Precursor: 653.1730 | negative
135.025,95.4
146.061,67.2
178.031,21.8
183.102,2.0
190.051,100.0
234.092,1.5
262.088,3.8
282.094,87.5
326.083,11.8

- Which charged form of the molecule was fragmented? [2M-H]-
- Based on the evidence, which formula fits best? C18H14FNO4
- Which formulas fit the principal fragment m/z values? 326.083 C18H13FNO4-; 190.051 C10H8NO3-; 178.031 C9H5FNO2-; 146.061 C9H8NO-; 135.025 C8H4FO-
- Candidate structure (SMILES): Cc1cc(C)c(C(=O)O)cc1NC(=O)c1cc2cccc(F)c2o1
- Instrument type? Bruker timsTOF Pro 2
- Collision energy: 60 eV
- CCS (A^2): 251.9
